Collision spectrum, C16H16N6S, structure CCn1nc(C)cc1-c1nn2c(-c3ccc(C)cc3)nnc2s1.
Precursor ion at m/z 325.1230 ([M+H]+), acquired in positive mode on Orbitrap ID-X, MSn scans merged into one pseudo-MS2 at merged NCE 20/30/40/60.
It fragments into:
<peaks>
93.044 : 27 "C5H5N2+"
118.065 : 50
121.051 : 24
149.082 : 36
192.059 : 97
218.075 : 62
297.092 : 27 "C14H13N6S+"
325.123 : 100 "C16H17N6S+"
</peaks>
